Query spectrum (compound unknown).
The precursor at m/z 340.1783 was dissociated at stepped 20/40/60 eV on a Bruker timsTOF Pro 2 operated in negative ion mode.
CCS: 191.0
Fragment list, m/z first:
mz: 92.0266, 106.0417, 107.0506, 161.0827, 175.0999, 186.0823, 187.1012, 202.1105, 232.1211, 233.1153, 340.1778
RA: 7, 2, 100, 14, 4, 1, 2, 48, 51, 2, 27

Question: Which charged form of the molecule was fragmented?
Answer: [M-H]-
Question: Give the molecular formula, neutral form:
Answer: C18H23N5O2
Question: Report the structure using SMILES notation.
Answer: Cc1cccc(OCC(O)CNc2cc(C(C)C)nc3ncnn23)c1
Question: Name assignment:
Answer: 1-(3-methylphenoxy)-3-{[5-(propan-2-yl)-[1,2,4]triazolo[1,5-a]pyrimidin-7-yl]amino}propan-2-ol
